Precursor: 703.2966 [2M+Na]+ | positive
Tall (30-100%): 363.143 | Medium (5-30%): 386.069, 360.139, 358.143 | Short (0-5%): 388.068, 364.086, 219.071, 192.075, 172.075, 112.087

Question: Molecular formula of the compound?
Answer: C18H20N4O3
Question: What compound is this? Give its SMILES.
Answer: Cc1nnc(C2CN(C(=O)c3cc4c(C)c(C)ccc4[nH]3)CCO2)o1
Question: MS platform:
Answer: Bruker timsTOF Pro 2
Question: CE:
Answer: stepped 20/40/60 eV
Question: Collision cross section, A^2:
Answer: 264.0
